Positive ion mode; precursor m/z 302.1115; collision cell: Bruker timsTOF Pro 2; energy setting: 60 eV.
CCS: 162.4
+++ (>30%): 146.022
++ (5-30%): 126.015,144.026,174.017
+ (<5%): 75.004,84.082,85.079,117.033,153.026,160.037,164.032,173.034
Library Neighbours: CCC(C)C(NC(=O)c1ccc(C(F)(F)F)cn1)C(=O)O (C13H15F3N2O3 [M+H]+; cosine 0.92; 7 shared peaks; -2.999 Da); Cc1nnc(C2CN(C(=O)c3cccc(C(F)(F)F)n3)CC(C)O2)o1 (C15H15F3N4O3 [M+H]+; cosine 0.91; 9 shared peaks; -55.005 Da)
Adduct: [M+H]+
Formula: C13H14F3N3O2
Rdbe: 7
Smiles: C1(=O)NCCCN(C(=O)c2cccc(C(F)(F)F)n2)C1C
Name: 3-methyl-4-[6-(trifluoromethyl)pyridine-2-carbonyl]-1,4-diazepan-2-one
